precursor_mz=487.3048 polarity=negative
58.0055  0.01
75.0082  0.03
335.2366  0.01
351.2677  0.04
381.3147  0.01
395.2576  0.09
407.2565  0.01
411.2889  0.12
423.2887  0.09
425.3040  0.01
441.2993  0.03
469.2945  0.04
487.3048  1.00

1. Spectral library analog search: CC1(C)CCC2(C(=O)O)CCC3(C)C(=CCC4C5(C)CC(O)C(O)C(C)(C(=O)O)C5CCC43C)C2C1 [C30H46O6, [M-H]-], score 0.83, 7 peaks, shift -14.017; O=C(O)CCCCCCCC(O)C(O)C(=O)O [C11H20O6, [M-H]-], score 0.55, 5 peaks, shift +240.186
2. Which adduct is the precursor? [M-H]-
3. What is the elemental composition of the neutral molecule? C29H44O6
4. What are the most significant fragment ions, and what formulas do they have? 469.2945 C29H41O5-, 423.2887 C28H39O3-, 411.2889 C27H39O3-, 395.2576 C26H35O3-, 351.2677 C25H35O-
5. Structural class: Lipids and lipid-like molecules > Steroids and steroid derivatives > Hydroxysteroids
6. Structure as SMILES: CC1(C)CCC2(C(=O)O)CCC3=C(CCC4C3(C)CCC3C4(C)CC(O)C(O)C3(C)C(=O)O)C2C1
7. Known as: Polygalic acid
8. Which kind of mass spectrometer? Orbitrap ID-X, MSn scans merged into one pseudo-MS2
9. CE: NCE 20/40/45/60 merged
